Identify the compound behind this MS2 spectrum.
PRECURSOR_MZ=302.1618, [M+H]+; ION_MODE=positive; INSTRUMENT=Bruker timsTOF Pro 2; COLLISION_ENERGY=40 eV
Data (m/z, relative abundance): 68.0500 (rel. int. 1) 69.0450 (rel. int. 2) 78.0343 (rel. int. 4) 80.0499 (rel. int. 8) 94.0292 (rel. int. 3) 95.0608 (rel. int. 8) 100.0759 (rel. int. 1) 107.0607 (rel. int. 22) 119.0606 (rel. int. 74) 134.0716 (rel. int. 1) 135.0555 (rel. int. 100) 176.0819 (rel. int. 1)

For [M+H]+ the neutral molecule weighs 302.1618 - 1.0073 = 301.1545.
Mass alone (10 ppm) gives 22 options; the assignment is C15H19N5O2, error +2.2 ppm, RDBE 9.
Reading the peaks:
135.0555 C7H7N2O+, loss of C8H13N3O
119.0606 C7H7N2+, loss of C8H13N3O2
107.0607 C6H7N2+, loss of C9H13N3O2
95.0608 C5H7N2+, loss of C10H13N3O2
94.0292 C5H4NO+, loss of C10H16N4O
80.0499 C5H6N+, loss of C10H14N4O2
78.0343 C5H4N+, loss of C10H16N4O2
Structural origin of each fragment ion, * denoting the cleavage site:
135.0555 *C(=O)c1cnc(C)nc1C
107.0607 *c1cnc(C)nc1C
95.0608 *CC(*)c1ncc[nH]1
In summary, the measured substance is COC1CC(c2ncc[nH]2)N(C(=O)c2cnc(C)nc2C)C1, of composition C15H19N5O2.
Stereoisomers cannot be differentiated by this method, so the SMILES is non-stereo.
